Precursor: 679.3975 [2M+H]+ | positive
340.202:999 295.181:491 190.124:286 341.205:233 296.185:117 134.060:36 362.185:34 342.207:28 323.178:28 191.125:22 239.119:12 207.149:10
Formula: C20H25N3O2
Smiles: CCC(C)NC(=O)c1ccc(CNC(C(N)=O)c2ccccc2)cc1
Instrument: Bruker timsTOF Pro 2
Collision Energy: 40 eV
Ccs: 267.5
